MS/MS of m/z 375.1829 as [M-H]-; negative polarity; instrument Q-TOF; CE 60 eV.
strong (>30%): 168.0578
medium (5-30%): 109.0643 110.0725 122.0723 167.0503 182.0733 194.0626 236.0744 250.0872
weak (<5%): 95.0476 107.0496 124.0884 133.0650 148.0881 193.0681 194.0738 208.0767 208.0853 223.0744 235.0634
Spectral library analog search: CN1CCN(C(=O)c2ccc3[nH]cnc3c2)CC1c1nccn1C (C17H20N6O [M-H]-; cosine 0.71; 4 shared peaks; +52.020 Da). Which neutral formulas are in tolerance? C22H24N4O2 (+0.7 ppm), C19H33FO2S2 (-1.1 ppm), C12H30FN4O6P (+3.9 ppm), C13H31Cl2FN6O (-5.0 ppm); 68 CHNOPSFCl formulas within 10 ppm. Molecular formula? C22H24N4O2. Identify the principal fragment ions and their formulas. 250.0872 C16H12NO2-, 194.0626 C13H8NO-, 167.0503 C12H7O-, 124.0884 C6H10N3-, 122.0723 C6H8N3-, 110.0725 C5H8N3-, 109.0643 C7H9O-, 107.0496 C7H7O-. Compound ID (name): N-{2-ethyl-5H,6H,7H,8H-[1,2,4]triazolo[1,5-a]pyridin-6-yl}-6-methoxy-[1,1'-biphenyl]-3-carboxamide. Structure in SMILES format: CCc1nc2n(n1)CC(NC(=O)c1ccc(OC)c(-c3ccccc3)c1)CC2.
